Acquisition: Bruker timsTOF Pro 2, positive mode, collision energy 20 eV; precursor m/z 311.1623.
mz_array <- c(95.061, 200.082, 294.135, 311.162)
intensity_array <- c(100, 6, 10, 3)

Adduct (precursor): [M+H]+
Which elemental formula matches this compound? C16H18N6O
Note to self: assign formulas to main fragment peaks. 294.135 C16H16N5O+, 200.082 C11H10N3O+, 95.061 C5H7N2+
Which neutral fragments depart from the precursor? H3N (ammonia) to 294.135
Structural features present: amide; aniline nitrogen; benzene ring; pyrazole
Annotation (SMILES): Cc1cnn(-c2ccc(C(N)=O)cc2NCc2ccnn2C)c1
